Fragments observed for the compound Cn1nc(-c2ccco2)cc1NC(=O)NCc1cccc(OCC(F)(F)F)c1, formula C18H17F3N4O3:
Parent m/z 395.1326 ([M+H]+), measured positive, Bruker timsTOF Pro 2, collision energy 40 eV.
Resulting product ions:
# large, >30%
190.061 [C9H8N3O2+] 164.082 [C8H10N3O+] 162.067
# medium, 5-30%
136.088 119.061
# small, <5%
121.041 92.050 [C6H6N+] 135.056 149.059 [C9H9O2+] 189.053 [C9H8F3O+] 134.048 [C7H6N2O+] 95.061 105.045 [C6H5N2+]
CCS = 187.0
